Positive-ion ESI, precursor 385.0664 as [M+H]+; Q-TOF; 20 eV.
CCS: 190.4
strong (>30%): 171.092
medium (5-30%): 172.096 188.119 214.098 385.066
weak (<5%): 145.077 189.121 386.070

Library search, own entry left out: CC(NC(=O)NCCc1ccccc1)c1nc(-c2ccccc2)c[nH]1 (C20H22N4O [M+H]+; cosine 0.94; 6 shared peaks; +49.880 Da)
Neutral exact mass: 384.0586
Predicted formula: C18H17BrN4O
Give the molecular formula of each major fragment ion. 214.098 C12H12N3O+; 188.119 C11H14N3+; 171.092 C11H11N2+
Which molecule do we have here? 1-(4-bromophenyl)-3-[1-(4-phenyl-1H-imidazol-2-yl)ethyl]urea
Deduced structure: c1cccc(-c2c[nH]c(C(C)NC(=O)Nc3ccc(Br)cc3)n2)c1
